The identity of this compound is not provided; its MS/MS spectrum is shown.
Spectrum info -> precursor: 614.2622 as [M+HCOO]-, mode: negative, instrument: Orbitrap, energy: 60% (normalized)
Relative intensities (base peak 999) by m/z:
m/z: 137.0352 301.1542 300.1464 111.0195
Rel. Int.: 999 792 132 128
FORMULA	C32H35N5O5
SMILES	COc1ccc(C2(CNC(=O)C(Cc3c[nH]c4ccccc34)NC(=O)Nc3ccc([N+](=O)[O-])cc3)CCCCC2)cc1
NAME	ML-18
